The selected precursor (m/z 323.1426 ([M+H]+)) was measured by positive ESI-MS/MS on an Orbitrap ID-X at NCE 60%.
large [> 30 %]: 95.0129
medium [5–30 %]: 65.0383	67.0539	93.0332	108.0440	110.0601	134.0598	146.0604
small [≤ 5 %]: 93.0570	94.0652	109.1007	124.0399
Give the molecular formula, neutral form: C16H22N2O3S
Which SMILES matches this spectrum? CC(=O)Nc1ccc(S(=O)(=O)NCC2CC3CCC2C3)cc1
